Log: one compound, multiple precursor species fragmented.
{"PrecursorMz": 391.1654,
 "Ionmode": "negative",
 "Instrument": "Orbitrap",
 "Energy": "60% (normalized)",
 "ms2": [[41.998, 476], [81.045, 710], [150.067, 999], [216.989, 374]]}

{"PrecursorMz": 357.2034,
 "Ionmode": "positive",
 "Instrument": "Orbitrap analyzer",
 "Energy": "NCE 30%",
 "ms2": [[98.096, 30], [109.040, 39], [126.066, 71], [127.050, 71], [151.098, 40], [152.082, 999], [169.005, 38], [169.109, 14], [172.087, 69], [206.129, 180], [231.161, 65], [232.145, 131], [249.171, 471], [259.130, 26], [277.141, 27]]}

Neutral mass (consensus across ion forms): 356.1960 from 391.1654 as [M+Cl]-, 356.1961 from 357.2034 as [M+H]+
Q: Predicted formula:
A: C18H24N6O2
Q: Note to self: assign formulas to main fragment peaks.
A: from the [M+H]+ precursor, 249.171 C13H21N4O+, 232.145 C13H18N3O+, 206.129 C11H16N3O+, 152.082 C7H10N3O+, 126.066 C5H8N3O+
Q: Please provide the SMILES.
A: Cc1cn[nH]c1C(=O)N1CCN(C(=O)c2[nH]ncc2C)C2CCCCC21
